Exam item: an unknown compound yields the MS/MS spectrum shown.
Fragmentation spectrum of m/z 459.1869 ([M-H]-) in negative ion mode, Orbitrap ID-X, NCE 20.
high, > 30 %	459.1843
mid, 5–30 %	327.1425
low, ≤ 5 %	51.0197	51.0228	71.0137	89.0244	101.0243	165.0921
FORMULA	C21H32O11
SMILES	CC(CCc1ccc(O)cc1)OC1OC(COC2OCC(O)(CO)C2O)C(O)C(O)C1O
